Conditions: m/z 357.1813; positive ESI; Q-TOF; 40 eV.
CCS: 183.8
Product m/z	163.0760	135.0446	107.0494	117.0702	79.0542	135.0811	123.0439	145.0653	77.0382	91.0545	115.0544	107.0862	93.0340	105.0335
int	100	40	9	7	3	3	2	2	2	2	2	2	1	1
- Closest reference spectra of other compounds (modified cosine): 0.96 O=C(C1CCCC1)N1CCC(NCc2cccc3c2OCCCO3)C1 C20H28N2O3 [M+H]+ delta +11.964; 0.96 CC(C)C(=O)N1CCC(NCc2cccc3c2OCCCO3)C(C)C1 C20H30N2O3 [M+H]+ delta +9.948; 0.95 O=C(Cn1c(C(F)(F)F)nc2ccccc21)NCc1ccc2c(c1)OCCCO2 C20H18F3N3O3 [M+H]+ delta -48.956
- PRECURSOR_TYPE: [M+H]+
- Which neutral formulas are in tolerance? C20H24N2O4 (+1.2 ppm), C10H22F6N6O (-5.3 ppm), C23H26ClF (+9.3 ppm); 59 CHNOPSFCl formulas within 10 ppm
- Molecular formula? C20H24N2O4
- Which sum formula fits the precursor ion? C20H25N2O4+
- Inferred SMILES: O=C(c1ccoc1)N1CCC(NCc2cccc3c2OCCCO3)CC1
- What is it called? N-[(3,4-dihydro-2H-1,5-benzodioxepin-6-yl)methyl]-1-(furan-3-carbonyl)piperidin-4-amine
